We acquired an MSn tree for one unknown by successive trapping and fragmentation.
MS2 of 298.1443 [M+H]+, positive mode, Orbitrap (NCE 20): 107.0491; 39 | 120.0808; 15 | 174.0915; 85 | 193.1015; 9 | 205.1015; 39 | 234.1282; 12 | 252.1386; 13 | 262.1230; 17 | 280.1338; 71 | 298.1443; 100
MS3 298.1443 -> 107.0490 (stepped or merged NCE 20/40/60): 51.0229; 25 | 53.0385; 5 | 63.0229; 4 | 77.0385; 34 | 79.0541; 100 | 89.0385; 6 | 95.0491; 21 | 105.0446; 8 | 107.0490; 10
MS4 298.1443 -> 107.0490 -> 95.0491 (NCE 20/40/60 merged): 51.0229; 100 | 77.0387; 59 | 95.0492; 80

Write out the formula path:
C18H20NO3+ -(C11H13NO2)-> C7H7O+ -(C)-> C6H7O+
Elemental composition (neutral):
C18H19NO3
What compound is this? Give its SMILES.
CN1C(=O)C(O)C(c2ccccc2)C1C(O)c1ccccc1
Compound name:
L-Clausenamide
